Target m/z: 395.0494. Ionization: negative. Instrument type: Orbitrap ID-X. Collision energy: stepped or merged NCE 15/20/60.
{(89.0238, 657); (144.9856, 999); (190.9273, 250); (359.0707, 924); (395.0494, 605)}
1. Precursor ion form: [M+Cl]-
2. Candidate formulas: C15H19ClFN2O3P (-1.6 ppm), C16H17N4O2PS (-2.7 ppm), C17H14ClFN4O2 (+3.0 ppm), C25H12O3 (+3.8 ppm); 66 CHNOPSFCl formulas within 5 ppm
3. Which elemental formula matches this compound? C17H14ClFN4O2
4. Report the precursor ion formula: C17H14Cl2FN4O2-
5. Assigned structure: O=C(COc1ccc(F)cc1Cl)NCc1ccc(-n2ccnc2)nc1
